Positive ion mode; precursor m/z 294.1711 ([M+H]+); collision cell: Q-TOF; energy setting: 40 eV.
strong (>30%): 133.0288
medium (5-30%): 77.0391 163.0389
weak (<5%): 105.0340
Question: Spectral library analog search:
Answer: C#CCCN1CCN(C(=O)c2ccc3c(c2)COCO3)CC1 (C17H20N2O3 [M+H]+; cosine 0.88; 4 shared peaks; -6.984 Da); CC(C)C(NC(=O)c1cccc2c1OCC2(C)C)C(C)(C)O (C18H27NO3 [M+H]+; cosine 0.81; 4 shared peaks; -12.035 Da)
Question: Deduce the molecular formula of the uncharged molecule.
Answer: C16H23NO4
Question: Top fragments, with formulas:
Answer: 163.0389 C9H7O3+; 133.0288 C8H5O2+; 77.0391 C6H5+
Question: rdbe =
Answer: 6
Question: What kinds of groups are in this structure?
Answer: amide, alcohol, benzene ring
Question: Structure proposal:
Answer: CCC(CC)(CO)CNC(=O)c1ccc2c(c1)COCO2
